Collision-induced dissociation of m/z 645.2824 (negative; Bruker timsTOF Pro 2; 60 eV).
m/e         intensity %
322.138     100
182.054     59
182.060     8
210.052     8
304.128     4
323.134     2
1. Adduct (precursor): [2M-H]-
2. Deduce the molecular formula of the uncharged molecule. C16H19F2N3O2
3. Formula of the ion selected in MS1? C32H37F4N6O4-
4. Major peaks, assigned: 182.054 C8H6F2N3-
5. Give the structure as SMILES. C1CCCCC1C(O)C(=O)NCc1nc2c(F)c(F)ccc2[nH]1
